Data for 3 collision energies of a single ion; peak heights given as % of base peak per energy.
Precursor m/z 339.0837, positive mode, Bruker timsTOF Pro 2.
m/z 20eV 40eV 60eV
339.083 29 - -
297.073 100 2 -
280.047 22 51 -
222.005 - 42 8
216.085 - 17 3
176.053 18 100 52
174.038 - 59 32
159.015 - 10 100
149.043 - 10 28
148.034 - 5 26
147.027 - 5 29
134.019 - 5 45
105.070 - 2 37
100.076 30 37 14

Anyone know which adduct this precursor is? [M+H]+. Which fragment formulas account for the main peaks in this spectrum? 297.073 C13H17N2O2S2+; 280.047 C13H14NO2S2+; 222.005 C10H8NOS2+; 176.053 C10H10NS+; 174.038 C10H8NS+; 100.076 C5H10NO+. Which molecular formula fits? C15H18N2O3S2. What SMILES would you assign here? CC(=O)NCCCS(=O)(=O)c1nc(-c2ccc(C)cc2)cs1.
